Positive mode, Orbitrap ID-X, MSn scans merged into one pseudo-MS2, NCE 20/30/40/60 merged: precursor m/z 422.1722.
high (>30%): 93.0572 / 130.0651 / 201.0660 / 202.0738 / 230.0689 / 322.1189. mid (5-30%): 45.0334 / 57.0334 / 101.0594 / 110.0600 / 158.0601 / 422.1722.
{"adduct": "[M+H]+", "formula": "C23H23N3O5", "smiles": "O=c1nc(OCC2COCCO2)cc2n1CCc1cc(OCc3ccccn3)ccc1-2", "name": "GPR84 antagonist 8"}
